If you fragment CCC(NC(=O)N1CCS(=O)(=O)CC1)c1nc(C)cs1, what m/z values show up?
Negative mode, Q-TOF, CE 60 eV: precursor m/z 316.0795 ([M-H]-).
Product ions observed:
Ion m/z | norm. int. (%) | ion
63.9639 | 100 | O2S-
78.9853 | 44 | CH3O2S-
98.0067 | 69 | C4H4NS-
Ion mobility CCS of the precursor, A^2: 172.8
